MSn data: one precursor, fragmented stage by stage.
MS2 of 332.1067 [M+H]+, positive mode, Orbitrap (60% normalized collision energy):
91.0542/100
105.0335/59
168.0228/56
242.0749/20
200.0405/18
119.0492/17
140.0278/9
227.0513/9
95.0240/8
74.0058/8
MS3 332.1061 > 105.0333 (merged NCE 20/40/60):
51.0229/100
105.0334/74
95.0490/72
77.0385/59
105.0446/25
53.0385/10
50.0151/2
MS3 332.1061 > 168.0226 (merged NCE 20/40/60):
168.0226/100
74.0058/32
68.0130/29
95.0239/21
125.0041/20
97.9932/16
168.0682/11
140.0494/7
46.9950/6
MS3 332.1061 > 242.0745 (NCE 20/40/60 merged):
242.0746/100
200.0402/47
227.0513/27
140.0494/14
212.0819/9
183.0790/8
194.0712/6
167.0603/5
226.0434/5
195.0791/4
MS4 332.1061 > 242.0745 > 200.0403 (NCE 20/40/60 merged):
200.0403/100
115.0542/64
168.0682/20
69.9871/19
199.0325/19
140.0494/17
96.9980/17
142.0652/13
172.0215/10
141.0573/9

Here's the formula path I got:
C16H18N3O3S+ -(C9H13N3O2S)-> C7H5O+
C16H18N3O3S+ -(C10H12O2)-> C6H6N3OS+
C16H18N3O3S+ -(C3H6O3)-> C13H12N3S+ -(C2H4N)-> C11H8N2S+
Formula	C16H17N3O3S
Smiles	c1(NCC(=O)c2ccccc2)nc(SC)ncc1C(=O)OCC
Name	ethyl 2-(methylsulfanyl)-4-[(2-oxo-2-phenylethyl)amino]-5-pyrimidinecarboxylate
